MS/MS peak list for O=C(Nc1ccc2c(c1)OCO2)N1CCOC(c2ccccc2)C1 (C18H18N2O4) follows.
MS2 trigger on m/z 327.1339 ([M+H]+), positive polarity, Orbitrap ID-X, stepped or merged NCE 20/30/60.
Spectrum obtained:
>30% at m/z 164.107.
5-30% at m/z 327.133, 119.073, 120.081, 105.070, 91.054, 129.070, 118.065.
<5% at m/z 117.070, 146.096, 103.054, 136.039.
